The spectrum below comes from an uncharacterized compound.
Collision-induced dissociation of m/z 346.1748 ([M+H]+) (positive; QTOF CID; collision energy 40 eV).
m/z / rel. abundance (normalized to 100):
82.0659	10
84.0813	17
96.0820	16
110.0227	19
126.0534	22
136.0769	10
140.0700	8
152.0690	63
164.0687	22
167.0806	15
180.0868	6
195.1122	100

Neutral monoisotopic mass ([M+H]+): 346.1748 - 1.0073 = 345.1675 Da
Exam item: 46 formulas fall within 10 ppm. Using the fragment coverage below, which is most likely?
C11H20FN9O3 +0.6 ppm, 100%
C16H22F3N3O2 +3.2 ppm, 100%
C14H19N9O2 +3.9 ppm, 100%
C13H23N5O6 +7.8 ppm, 100%
Fragment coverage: C16H22F3N3O2 equals C14H19N9O2. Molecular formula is C16H22F3N3O2 (+3.2 ppm, RDBE 6).
Assigned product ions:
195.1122 C10H15N2O2+, loss of C6H8F3N
164.0687 C7H9F3N+, loss of C9H14N2O2
152.0690 C6H9F3N+, loss of C10H14N2O2
126.0534 C4H7F3N+, loss of C12H16N2O2
84.0813 C5H10N+, loss of C11H13F3N2O2
Substructure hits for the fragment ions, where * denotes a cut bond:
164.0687 *CCCN(CC*)CC(F)(F)F
Taken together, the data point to N-(3-methoxyphenyl)-2-[4-(2,2,2-trifluoroethyl)-1,4-diazepan-1-yl]acetamide (C16H22F3N3O2; COc1cccc(NC(=O)CN2CCCN(CC(F)(F)F)CC2)c1).
